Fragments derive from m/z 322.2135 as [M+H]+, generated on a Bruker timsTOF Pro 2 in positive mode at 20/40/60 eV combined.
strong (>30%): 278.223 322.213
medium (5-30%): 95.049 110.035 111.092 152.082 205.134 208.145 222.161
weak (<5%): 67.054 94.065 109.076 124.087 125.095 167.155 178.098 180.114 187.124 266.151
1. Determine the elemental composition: C17H27N3O3
2. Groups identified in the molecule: carboxylic acid; amide; pyrazole
3. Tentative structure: CC(C)Cn1ncc(NC(=O)C2(C(=O)O)CCCC2)c1C(C)C
